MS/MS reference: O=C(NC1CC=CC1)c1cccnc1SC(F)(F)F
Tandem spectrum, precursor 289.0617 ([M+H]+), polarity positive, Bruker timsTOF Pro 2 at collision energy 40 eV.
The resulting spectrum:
mid: 96.0247 124.0199 137.0170 [C6H5N2S+] 155.9916 183.0028 [C7H4FN2OS+]
high: 110.0059 [C5H4NS+] 138.0011 [C6H4NOS+] 153.0118 [C6H5N2OS+]
